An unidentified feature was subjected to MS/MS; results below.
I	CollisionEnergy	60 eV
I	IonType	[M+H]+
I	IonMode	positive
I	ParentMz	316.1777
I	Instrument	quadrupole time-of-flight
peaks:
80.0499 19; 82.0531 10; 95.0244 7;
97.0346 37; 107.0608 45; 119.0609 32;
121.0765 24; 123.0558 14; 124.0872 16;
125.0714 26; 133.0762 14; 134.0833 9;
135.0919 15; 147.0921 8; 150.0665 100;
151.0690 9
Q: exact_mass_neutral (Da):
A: 315.1695
Q: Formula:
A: C16H21N5O2
Q: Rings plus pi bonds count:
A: 9
Q: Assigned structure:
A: N(C(=O)C1CCOC1c1nccn1CC)c1cc(C)c(C)nn1
Q: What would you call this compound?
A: (2R,3R)-N-(5,6-dimethylpyridazin-3-yl)-2-(1-ethyl-1H-imidazol-2-yl)oxolane-3-carboxamide
